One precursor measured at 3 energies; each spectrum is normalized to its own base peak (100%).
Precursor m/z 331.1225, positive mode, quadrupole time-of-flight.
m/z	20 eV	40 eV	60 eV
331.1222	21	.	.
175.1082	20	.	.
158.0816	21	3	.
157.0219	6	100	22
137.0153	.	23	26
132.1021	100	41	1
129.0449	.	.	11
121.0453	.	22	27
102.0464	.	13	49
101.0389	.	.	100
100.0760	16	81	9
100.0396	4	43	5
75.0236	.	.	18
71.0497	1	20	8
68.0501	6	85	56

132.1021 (C6H14NO2+) dominates at low energy and 101.0389 (C8H5+) at high energy.
Precursor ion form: [M+H]+
What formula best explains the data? C15H20ClFN2O3
Assigned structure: COC1CN(C(=O)NC(C)c2c(F)cccc2Cl)CC1OC
Exam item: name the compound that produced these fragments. (3R,4S)-N-[1-(2-chloro-6-fluorophenyl)ethyl]-3,4-dimethoxypyrrolidine-1-carboxamide
